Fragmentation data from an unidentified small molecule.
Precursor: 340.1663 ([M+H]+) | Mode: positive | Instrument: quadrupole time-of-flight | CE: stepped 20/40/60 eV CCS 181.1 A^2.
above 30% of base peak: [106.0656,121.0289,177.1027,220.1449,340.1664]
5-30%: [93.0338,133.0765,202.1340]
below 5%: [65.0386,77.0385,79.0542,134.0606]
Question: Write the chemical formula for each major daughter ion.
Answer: 220.1449 C12H18N3O+, 202.1340 C12H16N3+, 177.1027 C10H13N2O+, 134.0606 C8H8NO+, 133.0765 C8H9N2+, 121.0289 C7H5O2+, 106.0656 C7H8N+, 93.0338 C6H5O+
Question: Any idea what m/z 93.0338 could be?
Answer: C6H5O+
Question: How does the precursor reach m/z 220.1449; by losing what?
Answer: C7H4O2
Question: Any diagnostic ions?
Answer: 77.0385 = phenyl
Question: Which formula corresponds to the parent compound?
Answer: C19H21N3O3
Question: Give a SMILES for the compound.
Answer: CCc1ccnc(C(=O)N2CCN(C(=O)c3ccc(O)cc3)CC2)c1
Question: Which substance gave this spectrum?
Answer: 4-[4-(4-ethylpyridine-2-carbonyl)piperazine-1-carbonyl]phenol
